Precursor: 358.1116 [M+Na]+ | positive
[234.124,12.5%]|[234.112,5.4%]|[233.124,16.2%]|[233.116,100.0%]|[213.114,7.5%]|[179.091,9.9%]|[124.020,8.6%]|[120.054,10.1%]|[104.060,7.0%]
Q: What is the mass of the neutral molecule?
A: 335.1216
Q: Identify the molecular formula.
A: C15H18FN5OS
Q: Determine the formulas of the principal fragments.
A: 234.112 C9H14FN5Na+, 233.116 C10H15FN4Na+
Q: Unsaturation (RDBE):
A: 9
Q: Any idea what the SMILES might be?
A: CN(CC1CC(F)CN1c1cccnn1)C(=O)Nc1ccsc1
Q: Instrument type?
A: Bruker timsTOF Pro 2
Q: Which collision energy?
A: 40 eV
Q: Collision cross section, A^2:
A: 182.3
